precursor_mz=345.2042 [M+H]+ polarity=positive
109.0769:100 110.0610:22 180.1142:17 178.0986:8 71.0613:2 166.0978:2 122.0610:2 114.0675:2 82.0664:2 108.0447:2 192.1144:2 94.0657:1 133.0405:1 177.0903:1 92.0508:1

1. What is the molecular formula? C17H24N6O2
2. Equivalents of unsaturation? 9
3. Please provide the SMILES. n1c(O)cc(C2CCN(C(=O)Cc3cnn(C)c3C)C2)nc1N(C)C
4. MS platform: Bruker timsTOF Pro 2
5. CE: 60 eV
6. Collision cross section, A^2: 175.4
